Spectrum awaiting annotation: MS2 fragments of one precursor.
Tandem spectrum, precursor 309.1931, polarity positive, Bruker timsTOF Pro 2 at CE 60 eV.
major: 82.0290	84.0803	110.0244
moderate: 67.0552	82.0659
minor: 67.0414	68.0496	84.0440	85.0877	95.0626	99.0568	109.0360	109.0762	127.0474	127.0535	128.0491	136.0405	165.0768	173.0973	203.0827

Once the [M+H]+ adduct is accounted for, M = 309.1931 - 1.0073 = 308.1858 Da.
15 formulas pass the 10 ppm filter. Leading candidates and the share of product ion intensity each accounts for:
C15H24N4O3 +3.2 ppm, 97%
C13H21FN8 -4.9 ppm, 73%
C9H25N8O2P +6.5 ppm, 74%
C10H22F2N8O -8.6 ppm, 73%
C20H24N2O -9.9 ppm, 73%
With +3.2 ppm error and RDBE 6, C15H24N4O3 fits the fragments better than the alternatives.
Annotated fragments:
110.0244 C5H4NO2+, loss of C10H21N3O
84.0803 C5H10N+, loss of C10H15N3O3; tetrahydropyridinium (piperidine type)
82.0659 C5H8N+, loss of C10H17N3O3
82.0290 C4H4NO+, loss of C11H21N3O2
67.0552 C5H7+, loss of C10H18N4O3
Final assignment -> N-tert-butyl-4-(3-methyl-1,2-oxazole-5-amido)piperidine-1-carboxamide, C15H24N4O3, Cc1cc(C(=O)NC2CCN(C(=O)NC(C)(C)C)CC2)on1
